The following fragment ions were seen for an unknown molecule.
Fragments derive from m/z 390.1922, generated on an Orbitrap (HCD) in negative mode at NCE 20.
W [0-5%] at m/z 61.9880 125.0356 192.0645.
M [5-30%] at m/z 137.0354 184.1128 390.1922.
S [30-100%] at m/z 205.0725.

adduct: [M-H]-
formula: C22H25N5O2
smiles: C=CC(C)(C)C12CC3C(=O)NC(Cc4cnc[nH]4)C(=O)N3C1Nc1ccccc12
name: 3,12-Dihydroroquefortine
main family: Trichocomaceae
